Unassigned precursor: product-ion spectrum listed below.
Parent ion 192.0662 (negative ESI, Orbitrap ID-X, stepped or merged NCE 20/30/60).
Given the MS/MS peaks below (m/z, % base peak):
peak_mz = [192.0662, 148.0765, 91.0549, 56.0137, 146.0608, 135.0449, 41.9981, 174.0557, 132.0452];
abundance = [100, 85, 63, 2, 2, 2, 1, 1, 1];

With [M-H]- as the ion type, we get M = 192.0662 + 1.0073 = 193.0735.
Tolerance 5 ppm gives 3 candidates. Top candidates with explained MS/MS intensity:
C8H13F2NS -1.0 ppm, 40%
C10H11NO3 -2.2 ppm, 100%
C5H12ClN5O +2.3 ppm, 4%
m/z 148.0765 unexplained by C8H13F2NS; explained by C10H11NO3 as C9H10NO-.
The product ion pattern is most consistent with C10H11NO3 (mass error -2.2 ppm, RDBE 6).
The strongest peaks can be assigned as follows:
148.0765 C9H10NO-, loss of carbon dioxide (CO2)
91.0549 C7H7-, loss of C3H3NO3
The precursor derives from 2-Methylhippuric acid (C10H11NO3), SMILES Cc1ccccc1C(=O)NCC(=O)O.
Some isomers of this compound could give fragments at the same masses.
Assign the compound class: Benzoic acids and derivatives
